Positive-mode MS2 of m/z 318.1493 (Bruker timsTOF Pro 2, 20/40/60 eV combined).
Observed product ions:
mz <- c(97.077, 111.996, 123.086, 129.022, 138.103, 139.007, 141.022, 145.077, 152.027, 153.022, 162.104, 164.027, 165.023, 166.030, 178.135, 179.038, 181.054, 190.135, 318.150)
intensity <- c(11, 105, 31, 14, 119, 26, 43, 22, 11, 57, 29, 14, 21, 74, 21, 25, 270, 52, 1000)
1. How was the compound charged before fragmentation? [M+H]+
2. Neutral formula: C16H20ClN5
3. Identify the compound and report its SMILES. C1CC(Nc2cc(CC)nc(C)n2)CN1c1ncccc1Cl
